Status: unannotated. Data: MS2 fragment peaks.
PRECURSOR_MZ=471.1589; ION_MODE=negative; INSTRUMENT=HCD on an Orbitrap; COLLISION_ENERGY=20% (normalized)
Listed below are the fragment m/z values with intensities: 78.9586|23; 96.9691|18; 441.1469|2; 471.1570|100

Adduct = [M-H]-
Neutral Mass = 472.1662
Fragments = 96.9691 H2O4P-, 78.9586 O3P-
Formula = C22H30FO8P
Rdbe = 8
Groups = ketone; alcohol; phosphate; steroid-type tetracycle
Smiles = CC1CC2C3CCC4=CC(=O)C=CC4(C)C3(F)C(O)CC2(C)C1(O)C(=O)COP(=O)(O)O
